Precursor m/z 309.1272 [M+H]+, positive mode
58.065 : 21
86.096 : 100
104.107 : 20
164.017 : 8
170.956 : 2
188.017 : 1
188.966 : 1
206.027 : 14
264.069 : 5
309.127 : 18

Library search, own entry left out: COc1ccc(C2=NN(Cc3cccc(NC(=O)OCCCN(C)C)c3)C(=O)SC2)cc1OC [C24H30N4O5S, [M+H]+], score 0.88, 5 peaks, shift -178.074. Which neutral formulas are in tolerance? C23H16O (-0.6 ppm), C15H20N2O3S (+1.5 ppm), C13H22F2N2S2 (+2.2 ppm), C13H25O4PS (-3.9 ppm); 21 CHNOPSFCl formulas within 5 ppm. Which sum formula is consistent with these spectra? C15H20N2O3S. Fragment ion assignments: 264.069 C13H14NO3S+, 206.027 C10H8NO2S+, 164.017 C8H6NOS+, 104.107 C5H14NO+, 86.096 C5H12N+, 58.065 C3H8N+. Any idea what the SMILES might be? CN(C)CCCOC(=O)CC1Sc2ccccc2NC1=O. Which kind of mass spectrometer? Orbitrap ID-X. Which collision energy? NCE 30.
